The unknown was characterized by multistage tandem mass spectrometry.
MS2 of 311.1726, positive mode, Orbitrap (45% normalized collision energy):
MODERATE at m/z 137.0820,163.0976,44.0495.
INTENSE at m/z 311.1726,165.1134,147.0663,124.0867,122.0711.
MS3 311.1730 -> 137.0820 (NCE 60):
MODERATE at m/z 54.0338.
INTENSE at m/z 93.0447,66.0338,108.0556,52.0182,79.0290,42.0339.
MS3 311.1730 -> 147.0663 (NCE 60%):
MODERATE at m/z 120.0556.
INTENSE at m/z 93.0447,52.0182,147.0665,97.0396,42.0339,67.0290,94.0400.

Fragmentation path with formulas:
C15H19N8+ -(C9H10N4)-> C6H9N4+
C15H19N8+ -(C8H12N4)-> C7H7N4+
Adduct	[M+H]+
Formula	C15H18N8
Smiles	C1CN(c2nccnc2C#N)CCN1c1ccc(N(C)C)nn1
Name	3-{4-[6-(dimethylamino)pyridazin-3-yl]piperazin-1-yl}pyrazine-2-carbonitrile
